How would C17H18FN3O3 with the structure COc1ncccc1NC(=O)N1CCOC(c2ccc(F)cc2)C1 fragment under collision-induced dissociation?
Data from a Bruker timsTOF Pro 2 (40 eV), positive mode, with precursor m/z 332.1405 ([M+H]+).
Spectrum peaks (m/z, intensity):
151.0510 / 100.0, 136.0274 / 34.6, 123.0559 / 8.5, 119.0242 / 3.2 "C6H3N2O+", 95.0609 / 2.7 "C5H7N2+", 92.0375 / 2.4 "C5H4N2+"
